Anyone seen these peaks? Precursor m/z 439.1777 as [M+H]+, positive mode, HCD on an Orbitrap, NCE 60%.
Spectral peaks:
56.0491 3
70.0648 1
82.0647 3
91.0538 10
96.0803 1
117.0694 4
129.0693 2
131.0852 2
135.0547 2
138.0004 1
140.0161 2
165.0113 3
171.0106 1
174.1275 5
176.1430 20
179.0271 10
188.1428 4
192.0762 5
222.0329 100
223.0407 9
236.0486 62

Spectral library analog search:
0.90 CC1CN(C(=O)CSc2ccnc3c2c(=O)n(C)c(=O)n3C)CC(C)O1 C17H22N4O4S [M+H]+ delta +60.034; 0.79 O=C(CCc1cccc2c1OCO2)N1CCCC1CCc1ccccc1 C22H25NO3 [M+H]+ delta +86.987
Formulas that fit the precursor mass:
C15H27FN6O6S (+1.7 ppm), C13H29F3N6O3S2 (+2.2 ppm), C16H20F2N10O3 (+3.7 ppm), C23H26N4O3S (-4.9 ppm); 100 CHNOPSFCl formulas within 5 ppm
Anyone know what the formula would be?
C23H26N4O3S
Label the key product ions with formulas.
236.0486 C10H10N3O2S+; 223.0407 C9H9N3O2S+; 222.0329 C9H8N3O2S+; 176.1430 C12H18N+; 91.0538 C7H7+
Contained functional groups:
amide; thioether; benzene ring; pyridine; piperidine; pyrimidine
Can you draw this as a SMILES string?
Cn1c(=O)c2c(SCC(=O)N3CCC(Cc4ccccc4)CC3)ccnc2n(C)c1=O
